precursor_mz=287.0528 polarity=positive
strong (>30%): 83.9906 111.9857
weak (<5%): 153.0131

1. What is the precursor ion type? [M+H]+
2. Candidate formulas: C9H15ClO8 (-0.1 ppm), C11H6N6O4 (+1.6 ppm), C11H14N2O3S2 (+3.3 ppm), C14H10F4S (+5.6 ppm), C11H14F4S2 (-6.2 ppm); 53 CHNOPSFCl formulas within 10 ppm
3. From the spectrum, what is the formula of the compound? C11H14N2O3S2
4. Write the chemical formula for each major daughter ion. 153.0131 C6H5N2OS+; 111.9857 C4H2NOS+; 83.9906 C3H2NS+
5. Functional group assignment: amide; sulfone; thiazole
6. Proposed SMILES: N(CC=C)(C(=O)c1cscn1)C1CCS(=O)(=O)C1
7. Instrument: Bruker timsTOF Pro 2
8. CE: 60 eV
